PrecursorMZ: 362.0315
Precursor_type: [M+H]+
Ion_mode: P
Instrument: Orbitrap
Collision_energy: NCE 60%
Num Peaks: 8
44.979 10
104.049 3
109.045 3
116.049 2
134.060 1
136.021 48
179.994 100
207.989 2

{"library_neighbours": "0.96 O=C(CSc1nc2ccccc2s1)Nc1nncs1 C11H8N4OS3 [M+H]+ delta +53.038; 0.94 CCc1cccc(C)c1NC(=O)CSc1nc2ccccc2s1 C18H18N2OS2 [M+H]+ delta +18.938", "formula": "C17H12FNO3S2", "diagnostic_ions": "109.045 = fluorobenzyl", "smiles": "c1cc(F)ccc1C(=O)COC(=O)CSc1nc2ccccc2s1"}
